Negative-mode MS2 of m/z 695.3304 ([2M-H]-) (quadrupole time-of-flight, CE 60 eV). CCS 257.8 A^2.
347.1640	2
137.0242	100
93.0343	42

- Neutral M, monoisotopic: 348.1685
- MolecularFormula: C18H24N2O5
- Formula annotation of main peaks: 137.0242 C7H5O3-, 93.0343 C6H5O-
- Suggested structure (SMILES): CCC(=O)N1CCCC(C(=O)NCCOc2ccc(C(=O)O)cc2)C1
